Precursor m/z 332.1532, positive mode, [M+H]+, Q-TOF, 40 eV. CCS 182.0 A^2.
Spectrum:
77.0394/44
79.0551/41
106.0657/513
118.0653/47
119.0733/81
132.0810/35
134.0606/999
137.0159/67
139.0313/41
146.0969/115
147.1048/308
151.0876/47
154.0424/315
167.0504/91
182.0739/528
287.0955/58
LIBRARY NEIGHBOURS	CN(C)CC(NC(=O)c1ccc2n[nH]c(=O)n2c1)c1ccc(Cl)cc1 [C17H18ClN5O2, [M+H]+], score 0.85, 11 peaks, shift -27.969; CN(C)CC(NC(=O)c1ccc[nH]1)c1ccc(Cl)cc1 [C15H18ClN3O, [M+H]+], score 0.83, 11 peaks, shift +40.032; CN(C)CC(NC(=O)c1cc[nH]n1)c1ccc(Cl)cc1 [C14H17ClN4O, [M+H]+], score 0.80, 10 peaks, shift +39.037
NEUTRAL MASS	331.1451
FORMULA	C18H22ClN3O
PRECURSOR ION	C18H23ClN3O+
FRAGMENTS	182.0739 C10H13ClN+, 134.0606 C8H8NO+, 106.0657 C7H8N+
DIAGNOSTIC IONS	77.0394 = phenyl
SMILES	Cc1ccc(CC(=O)NC(CN(C)C)c2ccc(Cl)cc2)cn1
